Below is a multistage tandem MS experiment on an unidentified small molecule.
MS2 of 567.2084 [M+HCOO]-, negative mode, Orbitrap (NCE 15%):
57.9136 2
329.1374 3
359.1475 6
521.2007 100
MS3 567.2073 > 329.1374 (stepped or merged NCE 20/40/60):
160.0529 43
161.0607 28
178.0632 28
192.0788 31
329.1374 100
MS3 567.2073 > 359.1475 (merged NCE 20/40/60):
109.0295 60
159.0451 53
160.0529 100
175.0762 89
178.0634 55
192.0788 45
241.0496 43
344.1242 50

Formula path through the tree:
C27H35O13- -(C8H14O8)-> C19H21O5-
C27H35O13- -(C7H12O7)-> C20H23O6-
{"formula": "C26H34O11", "class": "Lignan glycosides", "smiles": "OC1C(CO)OC(OCC2C(CO)Cc3cc(OC)c(O)cc3C2c2ccc(O)c(OC)c2)C(O)C1O", "name": "Isolariciresinol 9'-O-glucoside", "reported_from": "Sedum sarmentosum, Eucalyptus globulus, Myrsine seguinii, Myrsine africana"}
